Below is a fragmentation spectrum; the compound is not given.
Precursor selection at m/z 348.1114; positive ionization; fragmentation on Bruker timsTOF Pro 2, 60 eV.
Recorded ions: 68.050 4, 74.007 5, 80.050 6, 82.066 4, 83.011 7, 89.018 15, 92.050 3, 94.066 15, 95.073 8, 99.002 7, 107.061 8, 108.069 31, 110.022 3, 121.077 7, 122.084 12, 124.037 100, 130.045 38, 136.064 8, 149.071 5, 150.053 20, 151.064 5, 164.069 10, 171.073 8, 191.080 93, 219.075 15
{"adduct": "[M+H]+", "formula": "C13H16F3N5OS", "groups": "amide; pyrazole; trifluoromethyl", "smiles": "Cc1nnc(N(C)C(=O)Cc2c(C)nn(CC(F)(F)F)c2C)s1"}
